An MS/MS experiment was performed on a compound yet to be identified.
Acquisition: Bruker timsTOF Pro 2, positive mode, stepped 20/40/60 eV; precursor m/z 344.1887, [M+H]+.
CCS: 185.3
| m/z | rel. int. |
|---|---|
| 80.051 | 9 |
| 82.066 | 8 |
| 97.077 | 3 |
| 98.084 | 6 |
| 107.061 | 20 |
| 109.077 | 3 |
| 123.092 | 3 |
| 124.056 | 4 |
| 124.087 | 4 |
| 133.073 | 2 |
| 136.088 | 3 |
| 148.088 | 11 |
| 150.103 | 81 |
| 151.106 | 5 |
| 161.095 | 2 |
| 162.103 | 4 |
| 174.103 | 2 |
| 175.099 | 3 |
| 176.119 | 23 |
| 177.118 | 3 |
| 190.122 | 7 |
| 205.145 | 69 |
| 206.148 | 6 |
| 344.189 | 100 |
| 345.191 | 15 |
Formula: C18H22FN5O
Smiles: Cc1cnc(C)c(N2CCN(CC(=O)Nc3ccccc3F)CC2)n1
